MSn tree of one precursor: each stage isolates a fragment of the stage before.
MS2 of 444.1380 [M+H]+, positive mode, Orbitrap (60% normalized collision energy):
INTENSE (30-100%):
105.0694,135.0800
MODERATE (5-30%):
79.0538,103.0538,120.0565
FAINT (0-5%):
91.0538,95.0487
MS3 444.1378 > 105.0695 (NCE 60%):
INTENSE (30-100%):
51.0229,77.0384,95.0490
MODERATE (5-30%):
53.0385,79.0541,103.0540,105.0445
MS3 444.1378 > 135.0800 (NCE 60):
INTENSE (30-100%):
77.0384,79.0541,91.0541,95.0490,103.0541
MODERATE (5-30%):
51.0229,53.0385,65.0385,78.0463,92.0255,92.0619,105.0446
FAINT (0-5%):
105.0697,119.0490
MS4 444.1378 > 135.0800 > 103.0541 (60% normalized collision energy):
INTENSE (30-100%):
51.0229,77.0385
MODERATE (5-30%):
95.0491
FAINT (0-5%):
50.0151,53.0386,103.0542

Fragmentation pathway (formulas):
C25H22N3O3S+ -(C17H13N3O3S)-> C8H9+
C25H22N3O3S+ -(C16H11N3O2S)-> C9H11O+ -(CH4O)-> C8H7+
formula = C25H21N3O3S
smiles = c1cc(OC)ccc1CCn1c(-c2cccs2)nc2c(c(=O)c3ccccc3n2C)c1=O
